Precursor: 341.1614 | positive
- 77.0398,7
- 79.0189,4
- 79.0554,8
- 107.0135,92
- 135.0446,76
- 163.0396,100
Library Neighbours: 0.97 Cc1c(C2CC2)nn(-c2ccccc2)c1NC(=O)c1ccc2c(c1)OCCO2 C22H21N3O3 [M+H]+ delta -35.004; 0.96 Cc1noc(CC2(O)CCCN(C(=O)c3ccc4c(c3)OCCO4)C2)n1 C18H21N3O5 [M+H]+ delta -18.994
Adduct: [M+H]+
Neutral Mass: 340.1535
Formula: C18H20N4O3
Diagnostic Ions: 77.0398 = phenyl
Smiles: O=C(c1ccc2c(c1)OCCO2)N1CCC(Nc2cccnn2)CC1
Name: N-[1-(2,3-dihydro-1,4-benzodioxine-6-carbonyl)piperidin-4-yl]pyridazin-3-amine
Instrument: Bruker timsTOF Pro 2
Collision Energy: 60 eV
Ccs: 180.5
